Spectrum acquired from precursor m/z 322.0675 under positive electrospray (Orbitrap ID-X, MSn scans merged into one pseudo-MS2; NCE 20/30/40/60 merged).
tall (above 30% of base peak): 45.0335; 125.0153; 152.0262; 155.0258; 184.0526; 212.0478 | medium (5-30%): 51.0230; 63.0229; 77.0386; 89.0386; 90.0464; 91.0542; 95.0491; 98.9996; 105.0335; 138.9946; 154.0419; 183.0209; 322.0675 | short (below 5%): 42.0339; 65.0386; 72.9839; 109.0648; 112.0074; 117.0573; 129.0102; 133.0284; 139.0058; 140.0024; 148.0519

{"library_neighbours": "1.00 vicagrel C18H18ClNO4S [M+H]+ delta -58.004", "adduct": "[M+H]+", "candidate_formulas": "C14H15N3O2S2 (-1.1 ppm), C7H17Cl2N5O5 (-1.4 ppm), C16H16ClNO2S (+3.7 ppm); 38 CHNOPSFCl formulas within 5 ppm", "formula": "C16H16ClNO2S", "diagnostic_ions": "125.0153 = chlorobenzyl, 91.0542 = benzyl/tropylium, 77.0386 = phenyl", "class": "Amino acids, peptides, and analogues", "groups": "ester; methoxy; tertiary amine; benzene ring; thiophene; aryl chloride", "name": "clopidogrel", "smiles": "COC(=O)C(c1ccccc1Cl)N1CCc2sccc2C1"}
